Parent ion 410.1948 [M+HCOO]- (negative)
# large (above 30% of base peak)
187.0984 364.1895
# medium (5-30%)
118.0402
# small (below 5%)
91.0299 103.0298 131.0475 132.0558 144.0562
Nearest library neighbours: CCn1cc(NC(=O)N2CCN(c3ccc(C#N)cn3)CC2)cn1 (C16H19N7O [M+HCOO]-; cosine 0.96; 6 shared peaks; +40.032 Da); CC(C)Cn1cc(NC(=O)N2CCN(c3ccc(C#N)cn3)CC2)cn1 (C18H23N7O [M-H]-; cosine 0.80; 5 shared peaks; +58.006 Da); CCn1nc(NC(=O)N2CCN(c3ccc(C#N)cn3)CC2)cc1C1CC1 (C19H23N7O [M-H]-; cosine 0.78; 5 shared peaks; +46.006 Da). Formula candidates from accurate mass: C19H23N7O (+0.5 ppm), C16H24FN7O2 (-2.6 ppm), C18H33ClFNOS (+2.9 ppm), C10H26F3N7O4 (-8.9 ppm), C17H33Cl2N3O (-9.5 ppm); 44 CHNOPSFCl formulas within 10 ppm. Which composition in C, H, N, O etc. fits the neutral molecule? C19H23N7O. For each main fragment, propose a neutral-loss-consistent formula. 364.1895 C19H22N7O-; 187.0984 C10H11N4-; 118.0402 C6H4N3-. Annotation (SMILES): C1CC1C(C)n1cc(NC(=O)N2CCN(c3ccc(C#N)cn3)CC2)cn1. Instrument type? Bruker timsTOF Pro 2. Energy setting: stepped 20/40/60 eV. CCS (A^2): 279.3.
